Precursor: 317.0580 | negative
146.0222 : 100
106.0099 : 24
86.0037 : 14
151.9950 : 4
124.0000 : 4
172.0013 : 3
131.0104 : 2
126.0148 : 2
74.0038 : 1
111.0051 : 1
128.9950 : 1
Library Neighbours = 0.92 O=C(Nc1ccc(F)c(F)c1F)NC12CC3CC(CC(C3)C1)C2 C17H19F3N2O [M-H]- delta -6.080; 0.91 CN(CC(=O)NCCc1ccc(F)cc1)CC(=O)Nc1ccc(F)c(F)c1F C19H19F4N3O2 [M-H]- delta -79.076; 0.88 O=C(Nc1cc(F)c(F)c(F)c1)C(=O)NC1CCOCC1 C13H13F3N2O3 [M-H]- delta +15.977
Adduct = [M-H]-
Neutral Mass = 318.0650
Candidate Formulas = C11H7F5N6 (+0.1 ppm), C13H13F3N2O2S (+0.9 ppm), C10H20ClFN2O2S2 (+4.4 ppm), C15H14N2O4S (-6.8 ppm); 83 CHNOPSFCl formulas within 10 ppm
Formula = C13H13F3N2O2S
Fragments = 172.0013 C7HF3NO-; 146.0222 C6H3F3N-; 106.0099 C6HFN-
Smiles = C1C(C)SCCN1C(=O)C(=O)Nc1cc(F)c(F)c(F)c1
Instrument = Bruker timsTOF Pro 2
Collision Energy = 60 eV
Ccs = 167.4
